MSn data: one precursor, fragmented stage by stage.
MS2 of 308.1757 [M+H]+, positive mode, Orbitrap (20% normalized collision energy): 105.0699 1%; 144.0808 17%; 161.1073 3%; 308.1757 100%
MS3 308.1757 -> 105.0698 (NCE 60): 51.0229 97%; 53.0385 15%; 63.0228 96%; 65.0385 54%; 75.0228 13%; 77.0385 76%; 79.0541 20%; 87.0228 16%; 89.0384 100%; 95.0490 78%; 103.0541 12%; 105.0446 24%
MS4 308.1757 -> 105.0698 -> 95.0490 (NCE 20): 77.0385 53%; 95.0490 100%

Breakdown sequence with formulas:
C19H22N3O+ -(C11H13N3O)-> C8H9+
Formula: C19H21N3O
Smiles: CC(NC(=O)N1CCC2Cc3ncccc3C21)c1ccccc1
